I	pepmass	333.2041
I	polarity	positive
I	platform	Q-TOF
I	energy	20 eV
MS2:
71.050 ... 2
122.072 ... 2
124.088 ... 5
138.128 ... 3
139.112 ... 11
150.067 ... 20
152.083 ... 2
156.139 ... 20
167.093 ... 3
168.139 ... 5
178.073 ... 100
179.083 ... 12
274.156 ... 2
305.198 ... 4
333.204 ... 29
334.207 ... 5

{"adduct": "[M+H]+", "candidate_formulas": "C18H27F3O2 (+1.5 ppm), C16H24N6O2 (+2.3 ppm), C11H25ClN10 (+4.8 ppm), C17H29FO5 (-9.3 ppm); 28 CHNOPSFCl formulas within 10 ppm", "formula": "C16H24N6O2", "groups": "amide", "smiles": "CC1=C(C(=O)N2CC(C)(C)C2C2CCCO2)Cn2nnnc2N1C"}
